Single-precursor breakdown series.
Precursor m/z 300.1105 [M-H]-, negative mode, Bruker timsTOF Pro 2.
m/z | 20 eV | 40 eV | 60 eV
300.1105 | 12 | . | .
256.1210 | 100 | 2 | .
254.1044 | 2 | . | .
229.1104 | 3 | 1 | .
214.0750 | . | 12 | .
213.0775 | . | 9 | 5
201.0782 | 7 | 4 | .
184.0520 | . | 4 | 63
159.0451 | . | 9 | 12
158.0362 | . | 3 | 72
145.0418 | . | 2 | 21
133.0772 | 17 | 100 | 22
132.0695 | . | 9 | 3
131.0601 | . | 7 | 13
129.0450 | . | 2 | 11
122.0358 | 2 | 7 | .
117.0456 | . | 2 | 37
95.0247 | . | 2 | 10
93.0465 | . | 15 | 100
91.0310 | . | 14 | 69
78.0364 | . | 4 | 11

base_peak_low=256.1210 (C13H14N5O-); base_peak_high=93.0465 (C5H5N2-)
Main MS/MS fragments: 256.1210 C13H14N5O-, 214.0750 C10H8N5O-, 145.0418 C8H5N2O-, 133.0772 C8H9N2-, 117.0456 C7H5N2-, 95.0247 C4H3N2O-, 93.0465 C5H5N2-, 91.0310 C5H3N2-. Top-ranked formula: C14H15N5O3. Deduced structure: O=C(O)Cn1cc(NC(=O)c2ccc(NC3CC3)nc2)cn1.
